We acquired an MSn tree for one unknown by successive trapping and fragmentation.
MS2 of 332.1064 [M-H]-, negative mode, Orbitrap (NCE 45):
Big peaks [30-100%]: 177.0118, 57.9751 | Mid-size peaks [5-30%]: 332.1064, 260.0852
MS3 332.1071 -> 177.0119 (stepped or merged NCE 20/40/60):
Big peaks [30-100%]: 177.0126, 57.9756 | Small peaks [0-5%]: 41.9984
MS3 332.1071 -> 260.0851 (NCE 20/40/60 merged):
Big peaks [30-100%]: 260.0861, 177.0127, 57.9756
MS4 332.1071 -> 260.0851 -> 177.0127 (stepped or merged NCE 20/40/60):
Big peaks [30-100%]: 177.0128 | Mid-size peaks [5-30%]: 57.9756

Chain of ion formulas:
C16H18N3O3S- -(C8H13NO2)-> C8H5N2OS-
C16H18N3O3S- -(C3H4O2)-> C13H14N3OS- -(C5H9N)-> C8H5N2OS-
Anyone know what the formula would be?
C16H19N3O3S
Identify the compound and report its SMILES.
O=c1c2ccccc2[nH]c(=S)n1C1CCN(C(=O)OCC)CC1
